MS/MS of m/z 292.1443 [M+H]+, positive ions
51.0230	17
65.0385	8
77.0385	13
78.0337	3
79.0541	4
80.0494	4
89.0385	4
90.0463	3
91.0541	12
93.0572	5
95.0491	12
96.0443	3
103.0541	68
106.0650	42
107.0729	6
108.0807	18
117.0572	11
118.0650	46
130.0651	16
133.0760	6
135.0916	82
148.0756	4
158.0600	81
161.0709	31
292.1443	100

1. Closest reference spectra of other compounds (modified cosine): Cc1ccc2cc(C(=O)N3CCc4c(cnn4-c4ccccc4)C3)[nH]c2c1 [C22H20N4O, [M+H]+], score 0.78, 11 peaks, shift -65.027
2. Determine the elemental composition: C18H17N3O
3. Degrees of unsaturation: 12
4. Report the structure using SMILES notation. c12[nH]c(C(=O)N3CCc4ncccc4C3)cc1cccc2C
5. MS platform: Orbitrap ID-X, MSn scans merged into one pseudo-MS2
6. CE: merged NCE 20/40/45/60
